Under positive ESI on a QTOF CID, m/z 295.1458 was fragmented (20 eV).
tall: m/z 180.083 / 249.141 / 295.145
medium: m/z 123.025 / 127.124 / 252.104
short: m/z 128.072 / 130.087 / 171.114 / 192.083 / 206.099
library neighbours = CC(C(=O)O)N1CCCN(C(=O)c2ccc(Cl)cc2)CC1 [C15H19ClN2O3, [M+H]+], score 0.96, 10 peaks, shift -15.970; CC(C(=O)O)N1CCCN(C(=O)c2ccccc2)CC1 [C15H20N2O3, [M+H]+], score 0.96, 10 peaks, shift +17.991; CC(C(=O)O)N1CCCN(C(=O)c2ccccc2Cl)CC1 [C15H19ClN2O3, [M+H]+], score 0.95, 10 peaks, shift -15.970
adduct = [M+H]+
formula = C15H19FN2O3
fragments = 252.104 C13H15FNO3+; 249.141 C14H18FN2O+; 206.099 C12H13FNO+; 192.083 C11H11FNO+; 180.083 C10H11FNO+; 127.124 C7H15N2+; 123.025 C7H4FO+
smiles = CC(C(=O)O)N1CCCN(C(=O)c2ccc(F)cc2)CC1
